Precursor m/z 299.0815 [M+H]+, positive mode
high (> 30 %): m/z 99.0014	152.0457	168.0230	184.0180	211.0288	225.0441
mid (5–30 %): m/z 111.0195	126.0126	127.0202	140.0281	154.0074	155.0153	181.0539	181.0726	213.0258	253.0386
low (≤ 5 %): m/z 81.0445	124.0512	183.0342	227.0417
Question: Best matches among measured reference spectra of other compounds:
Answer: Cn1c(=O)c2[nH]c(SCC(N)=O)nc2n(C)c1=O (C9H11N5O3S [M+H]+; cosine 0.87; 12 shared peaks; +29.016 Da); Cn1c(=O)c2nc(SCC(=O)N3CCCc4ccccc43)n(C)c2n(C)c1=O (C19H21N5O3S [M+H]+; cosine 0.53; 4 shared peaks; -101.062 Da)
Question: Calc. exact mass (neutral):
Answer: 298.0736
Question: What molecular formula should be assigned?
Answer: C11H14N4O4S
Question: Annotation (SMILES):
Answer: CCOC(=O)CSc1nc2c([nH]1)c(=O)n(C)c(=O)n2C
Question: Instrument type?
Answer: Bruker timsTOF Pro 2
Question: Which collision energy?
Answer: 40 eV
Question: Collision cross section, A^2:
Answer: 167.0
